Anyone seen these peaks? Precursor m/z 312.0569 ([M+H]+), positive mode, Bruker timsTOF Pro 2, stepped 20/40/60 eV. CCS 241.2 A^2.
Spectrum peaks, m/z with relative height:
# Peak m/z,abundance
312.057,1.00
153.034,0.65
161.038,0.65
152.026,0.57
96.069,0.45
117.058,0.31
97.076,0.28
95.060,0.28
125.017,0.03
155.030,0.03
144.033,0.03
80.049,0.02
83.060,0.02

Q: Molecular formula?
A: C13H14ClN3O2S
Q: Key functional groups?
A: aniline nitrogen, sulfonamide, benzene ring, pyrazole, aryl chloride
Q: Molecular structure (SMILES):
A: Cc1c(S(=O)(=O)N2CCc3cc(Cl)ccc32)cnn1C
